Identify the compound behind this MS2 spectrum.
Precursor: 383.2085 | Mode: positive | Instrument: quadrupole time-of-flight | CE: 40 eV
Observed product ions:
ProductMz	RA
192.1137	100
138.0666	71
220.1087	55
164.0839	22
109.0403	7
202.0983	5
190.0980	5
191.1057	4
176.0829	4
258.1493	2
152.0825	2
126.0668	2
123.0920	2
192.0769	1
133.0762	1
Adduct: [M+H]+
Formula: C21H26N4O3
Smiles: CCC1CN(C(=O)C2CCN(c3nccc(OC)n3)CC2)c2ccccc2O1
